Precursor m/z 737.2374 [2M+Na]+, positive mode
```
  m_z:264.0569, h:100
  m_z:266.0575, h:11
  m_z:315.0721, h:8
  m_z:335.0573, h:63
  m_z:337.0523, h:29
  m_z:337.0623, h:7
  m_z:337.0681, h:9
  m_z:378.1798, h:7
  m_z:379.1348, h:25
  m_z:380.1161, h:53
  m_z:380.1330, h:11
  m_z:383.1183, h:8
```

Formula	C16H21ClFN3O3
Smiles	CCNC(=O)NC(=O)C(C)NC1CCOC1c1ccc(Cl)c(F)c1
Instrument	Bruker timsTOF Pro 2
Collision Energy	60 eV
Ccs	259.4
